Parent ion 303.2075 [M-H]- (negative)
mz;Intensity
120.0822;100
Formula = C18H28N2O2
Fragments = 120.0822 C8H10N-
Smiles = CCCC1(CO)CCN(CC(=O)Nc2cccc(CC)c2)C1
Name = N-(3-ethylphenyl)-2-[3-(hydroxymethyl)-3-propylpyrrolidin-1-yl]acetamide
Instrument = Bruker timsTOF Pro 2
Collision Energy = 40 eV
Ccs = 183.5
